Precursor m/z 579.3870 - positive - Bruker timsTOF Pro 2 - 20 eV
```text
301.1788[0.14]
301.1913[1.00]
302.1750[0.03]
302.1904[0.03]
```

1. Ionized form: [2M+Na]+
2. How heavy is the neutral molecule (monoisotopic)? 278.1994
3. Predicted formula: C16H26N2O2
